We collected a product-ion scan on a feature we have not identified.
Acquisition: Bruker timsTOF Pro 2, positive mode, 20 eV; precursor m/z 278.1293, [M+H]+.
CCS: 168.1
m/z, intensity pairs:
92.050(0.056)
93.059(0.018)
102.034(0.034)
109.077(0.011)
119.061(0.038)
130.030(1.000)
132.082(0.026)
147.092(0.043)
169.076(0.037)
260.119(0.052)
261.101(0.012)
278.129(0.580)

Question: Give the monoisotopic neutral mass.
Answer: 277.1215
Question: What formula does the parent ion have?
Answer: C17H16N3O+
Question: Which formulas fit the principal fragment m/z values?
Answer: 260.119 C17H14N3+, 169.076 C11H9N2+, 147.092 C9H11N2+, 130.030 C8H4NO+, 119.061 C7H7N2+, 102.034 C7H4N+, 92.050 C6H6N+
Question: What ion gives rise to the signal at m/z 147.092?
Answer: C9H11N2+
Question: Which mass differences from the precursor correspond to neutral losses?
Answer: H2O (water) to 260.119
Question: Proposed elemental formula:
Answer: C17H15N3O
Question: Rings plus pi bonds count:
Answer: 12
Question: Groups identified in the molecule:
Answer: amide; nitrile; benzene ring; pyridine
Question: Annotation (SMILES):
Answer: N#Cc1cccc(C(=O)N(Cc2ccccn2)C2CC2)c1
Question: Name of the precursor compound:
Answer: 3-cyano-N-cyclopropyl-N-[(pyridin-2-yl)methyl]benzamide
